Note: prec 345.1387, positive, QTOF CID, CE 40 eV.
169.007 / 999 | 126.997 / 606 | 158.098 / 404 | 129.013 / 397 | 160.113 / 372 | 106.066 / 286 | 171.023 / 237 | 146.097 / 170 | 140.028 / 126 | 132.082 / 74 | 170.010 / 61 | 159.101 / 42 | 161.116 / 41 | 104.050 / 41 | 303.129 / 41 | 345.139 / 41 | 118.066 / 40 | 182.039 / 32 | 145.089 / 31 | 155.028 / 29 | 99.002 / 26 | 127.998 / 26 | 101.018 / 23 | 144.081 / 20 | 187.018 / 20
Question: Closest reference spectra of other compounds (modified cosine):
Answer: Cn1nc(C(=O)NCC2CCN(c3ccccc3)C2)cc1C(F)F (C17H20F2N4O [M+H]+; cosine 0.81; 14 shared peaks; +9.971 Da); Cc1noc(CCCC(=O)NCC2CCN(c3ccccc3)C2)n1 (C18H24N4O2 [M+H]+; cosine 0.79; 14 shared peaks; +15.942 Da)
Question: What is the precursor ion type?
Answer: [M+H]+
Question: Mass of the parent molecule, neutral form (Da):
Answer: 344.1307
Question: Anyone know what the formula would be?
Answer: C17H20N4O2S
Question: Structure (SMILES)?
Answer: CC(=O)Nc1nc(C(=O)NCC2CCN(c3ccccc3)C2)cs1
Question: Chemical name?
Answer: 2-acetamido-N-[(1-phenylpyrrolidin-3-yl)methyl]-1,3-thiazole-4-carboxamide
